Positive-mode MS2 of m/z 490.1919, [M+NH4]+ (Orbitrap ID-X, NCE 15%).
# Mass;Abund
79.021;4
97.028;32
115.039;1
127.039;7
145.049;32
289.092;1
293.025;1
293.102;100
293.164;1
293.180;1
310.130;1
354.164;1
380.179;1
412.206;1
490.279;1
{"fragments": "293.102 C15H17O6+; 145.049 C6H9O4+; 127.039 C6H7O3+; 97.028 C5H5O2+", "formula": "C21H28O12", "class": "Phenylpropanoids and polyketides > Cinnamic acids and derivatives > Cinnamic acid esters", "groups": "ester; alcohol; glycoside; benzene ring", "smiles": "O=C(C=Cc1ccccc1)OC1C(CO)OC(CO)(OC2OC(CO)C(O)C(O)C2O)C1O"}
